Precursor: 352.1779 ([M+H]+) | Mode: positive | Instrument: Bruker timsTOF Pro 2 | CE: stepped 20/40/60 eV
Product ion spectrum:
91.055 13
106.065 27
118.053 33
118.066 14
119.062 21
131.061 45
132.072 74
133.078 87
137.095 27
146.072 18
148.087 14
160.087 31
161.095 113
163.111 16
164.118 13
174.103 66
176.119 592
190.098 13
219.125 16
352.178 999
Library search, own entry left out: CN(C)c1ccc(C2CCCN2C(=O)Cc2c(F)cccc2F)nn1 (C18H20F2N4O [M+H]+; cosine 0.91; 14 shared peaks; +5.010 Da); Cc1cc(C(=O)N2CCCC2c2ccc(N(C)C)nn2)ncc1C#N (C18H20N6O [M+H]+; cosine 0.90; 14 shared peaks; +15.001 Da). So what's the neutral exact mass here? 351.1695. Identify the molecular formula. C19H21N5O2. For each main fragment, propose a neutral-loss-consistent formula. 176.119 C10H14N3+; 174.103 C10H12N3+; 160.087 C9H10N3+; 133.078 C8H9N2+; 131.061 C8H7N2+; 118.053 C7H6N2+. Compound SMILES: CN(C)c1ccc(C2CCCN2C(=O)COc2ccccc2C#N)nn1.
